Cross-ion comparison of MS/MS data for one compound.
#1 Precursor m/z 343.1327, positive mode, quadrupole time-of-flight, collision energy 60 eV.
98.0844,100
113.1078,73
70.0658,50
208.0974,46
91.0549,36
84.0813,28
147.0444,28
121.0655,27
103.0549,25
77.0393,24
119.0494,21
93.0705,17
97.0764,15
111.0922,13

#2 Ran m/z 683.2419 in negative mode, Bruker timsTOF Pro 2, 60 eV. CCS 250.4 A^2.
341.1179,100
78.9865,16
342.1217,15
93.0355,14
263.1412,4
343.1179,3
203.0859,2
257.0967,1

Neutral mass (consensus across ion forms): 342.1254 from 343.1327 as [M+H]+; 342.1246 from 683.2419 as [2M-H]-
- What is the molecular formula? C15H22N2O5S
- Assign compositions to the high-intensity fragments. from the [M+H]+ precursor, 208.0974 C11H14NO3+, 113.1078 C6H13N2+, 98.0844 C5H10N2+, 91.0549 C7H7+, 70.0658 C4H8N+
- Canonical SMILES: CC1CN(CCOc2cccc(C(=O)O)c2)CCN1S(C)(=O)=O
